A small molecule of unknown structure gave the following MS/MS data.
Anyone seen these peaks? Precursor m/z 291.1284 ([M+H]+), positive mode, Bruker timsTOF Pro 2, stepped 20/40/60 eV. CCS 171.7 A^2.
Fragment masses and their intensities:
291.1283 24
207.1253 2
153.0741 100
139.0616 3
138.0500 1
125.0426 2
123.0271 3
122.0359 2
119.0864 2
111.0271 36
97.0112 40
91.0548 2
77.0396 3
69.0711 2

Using [M+H]+, the arithmetic 291.1284 - 1.0073 gives 290.1211 Da for M.
Formula: C14H18N4OS, +3.4 ppm, RDBE 8 (one of 29 candidates at 10 ppm).
Consistent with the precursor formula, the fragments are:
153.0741 C9H13S+, loss of C5H6N4O
97.0112 C5H5S+, loss of C9H14N4O
Structural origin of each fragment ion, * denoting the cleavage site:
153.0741 *C(c1cccs1)C(C)(C)C
97.0112 *C(*)c1cccs1
The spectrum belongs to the C14H18N4OS compound CC(C)(C)C(NC(=O)c1cncnc1N)c1cccs1.
